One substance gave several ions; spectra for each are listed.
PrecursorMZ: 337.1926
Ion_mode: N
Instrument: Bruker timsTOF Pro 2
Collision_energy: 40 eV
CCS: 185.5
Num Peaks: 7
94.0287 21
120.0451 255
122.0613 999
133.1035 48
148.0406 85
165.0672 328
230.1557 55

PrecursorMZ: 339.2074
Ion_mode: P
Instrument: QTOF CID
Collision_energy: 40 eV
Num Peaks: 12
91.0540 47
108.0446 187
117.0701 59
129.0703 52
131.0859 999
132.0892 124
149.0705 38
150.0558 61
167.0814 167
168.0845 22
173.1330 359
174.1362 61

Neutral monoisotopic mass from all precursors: 338.1999 from 337.1926 as [M-H]-; 338.2001 from 339.2074 as [M+H]+.
What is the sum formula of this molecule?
C21H26N2O2
Q: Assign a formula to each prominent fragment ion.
from the [M-H]- precursor, 230.1557 C15H20NO-; 165.0672 C8H9N2O2-; 148.0406 C8H6NO2-; 122.0613 C7H8NO-; 120.0451 C7H6NO-
What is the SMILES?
O=C(CCc1ccc(=O)[nH]c1)NC1CCCc2ccc(C(C)C)cc21
